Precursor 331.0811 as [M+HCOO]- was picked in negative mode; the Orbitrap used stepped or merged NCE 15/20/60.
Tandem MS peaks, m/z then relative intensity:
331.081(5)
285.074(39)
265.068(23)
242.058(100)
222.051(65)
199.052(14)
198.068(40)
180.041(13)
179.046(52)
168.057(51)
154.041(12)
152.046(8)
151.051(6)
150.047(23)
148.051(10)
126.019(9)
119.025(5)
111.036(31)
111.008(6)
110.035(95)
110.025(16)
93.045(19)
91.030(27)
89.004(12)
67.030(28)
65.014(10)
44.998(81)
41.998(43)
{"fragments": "242.058 C9H9FN3O4-, 222.051 C9H8N3O4-, 110.035 C4H4N3O-", "formula": "C9H11FN6O4", "smiles": "[N-]=[N+]=NC1(CO)OC(n2ccc(N)nc2=O)C(F)C1O", "name": "Azvudine"}
